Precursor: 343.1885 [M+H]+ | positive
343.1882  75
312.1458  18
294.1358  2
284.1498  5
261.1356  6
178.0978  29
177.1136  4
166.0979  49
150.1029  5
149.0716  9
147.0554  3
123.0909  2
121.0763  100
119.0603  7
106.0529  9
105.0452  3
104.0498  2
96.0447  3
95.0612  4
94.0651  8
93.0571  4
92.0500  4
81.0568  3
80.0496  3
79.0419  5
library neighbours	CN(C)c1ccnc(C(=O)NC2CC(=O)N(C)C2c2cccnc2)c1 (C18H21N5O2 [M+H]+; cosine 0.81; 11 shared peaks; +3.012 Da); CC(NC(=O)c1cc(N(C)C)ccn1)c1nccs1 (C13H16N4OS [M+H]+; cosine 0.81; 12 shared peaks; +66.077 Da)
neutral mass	342.1804
formula	C17H22N6O2
fragments	178.0978 C9H12N3O+; 166.0979 C8H12N3O+; 121.0763 C7H9N2+
rdbe	10
smiles	CN1C(=O)CC(NC(=O)c2cc(N(C)C)ccn2)C1c1ccnn1C
name	4-(dimethylamino)-N-[(2R,3R)-1-methyl-2-(1-methyl-1H-pyrazol-5-yl)-5-oxopyrrolidin-3-yl]pyridine-2-carboxamide
instrument	Bruker timsTOF Pro 2
collision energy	stepped 20/40/60 eV
ccs	190.2
